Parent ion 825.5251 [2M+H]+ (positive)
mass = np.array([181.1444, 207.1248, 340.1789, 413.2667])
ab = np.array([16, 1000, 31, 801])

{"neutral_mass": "412.2587", "formula": "C22H32N6O2", "name": "N,N-diethyl-2-phenyl-2-{[(2-{5H,6H,7H,8H,9H-[1,2,4]triazolo[4,3-a]azepin-3-yl}ethyl)carbamoyl]amino}acetamide", "smiles": "CCN(CC)C(=O)C(NC(=O)NCCc1nnc2n1CCCCC2)c1ccccc1", "instrument": "Bruker timsTOF Pro 2", "collision_energy": "40 eV", "ccs": "281.3"}
